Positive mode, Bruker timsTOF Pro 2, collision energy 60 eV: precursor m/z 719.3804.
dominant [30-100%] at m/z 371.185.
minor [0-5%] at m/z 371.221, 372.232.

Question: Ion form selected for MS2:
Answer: [2M+Na]+
Question: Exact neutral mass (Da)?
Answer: 348.1962
Question: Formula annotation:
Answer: C18H25FN4O2
